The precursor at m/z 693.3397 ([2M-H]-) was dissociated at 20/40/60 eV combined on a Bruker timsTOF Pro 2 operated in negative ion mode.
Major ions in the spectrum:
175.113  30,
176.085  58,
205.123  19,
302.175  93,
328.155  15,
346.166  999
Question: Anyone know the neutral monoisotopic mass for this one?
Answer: 347.1733
Question: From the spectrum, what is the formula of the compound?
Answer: C19H25NO5
Question: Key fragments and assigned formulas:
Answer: 346.166 C19H24NO5-, 302.175 C18H24NO3-, 176.085 C11H12O2-, 175.113 C12H15O-
Question: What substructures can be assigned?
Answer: carboxylic acid, amide, benzene ring
Question: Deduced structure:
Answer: CCOc1ccc(C2(CNC(=O)C3CC3C(=O)O)CCOCC2)cc1
